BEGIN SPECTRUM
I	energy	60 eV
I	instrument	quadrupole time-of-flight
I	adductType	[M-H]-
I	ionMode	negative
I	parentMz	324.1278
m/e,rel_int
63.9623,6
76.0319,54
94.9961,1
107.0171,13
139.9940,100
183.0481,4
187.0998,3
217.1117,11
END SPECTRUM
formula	C16H23NO4S
precursor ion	C16H22NO4S-
fragments	217.1117 C13H15NO2-, 139.9940 C6H4O2S-, 107.0171 C3H7O2S-, 76.0319 C6H4-, 63.9623 O2S-
rdbe	6
smiles	CC(C)S(=O)(=O)c1ccc(C(=O)NC2COCC2(C)C)cc1
